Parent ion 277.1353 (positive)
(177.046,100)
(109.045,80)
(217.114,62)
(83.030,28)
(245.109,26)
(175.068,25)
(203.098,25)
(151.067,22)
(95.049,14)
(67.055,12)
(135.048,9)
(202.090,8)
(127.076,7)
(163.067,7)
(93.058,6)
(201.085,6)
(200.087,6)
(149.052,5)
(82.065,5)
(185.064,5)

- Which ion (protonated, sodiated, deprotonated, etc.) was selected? [M+H]+
- Formula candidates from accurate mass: C8H17FN8S (-0.2 ppm), C7H19ClF2N6O (+1.2 ppm), C15H17FN2O2 (+2.2 ppm); 19 CHNOPSFCl formulas within 10 ppm
- Empirical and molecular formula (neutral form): C15H17FN2O2
- Proposed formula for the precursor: C15H18FN2O2+
- Diagnostic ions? 109.045 = fluorobenzyl
- Write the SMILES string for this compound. COCC1(Cc2nc(-c3cc(C)cc(F)c3)no2)CC1
- Instrument: Bruker timsTOF Pro 2
- Which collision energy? stepped 20/40/60 eV
- CCS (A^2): 161.2
